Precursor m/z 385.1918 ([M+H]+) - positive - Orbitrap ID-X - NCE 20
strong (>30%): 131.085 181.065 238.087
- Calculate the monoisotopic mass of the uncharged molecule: 384.1838
- Chemical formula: C25H24N2O2
- Major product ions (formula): 238.087 C15H12NO2+; 181.065 C13H9O+; 131.085 C10H11+
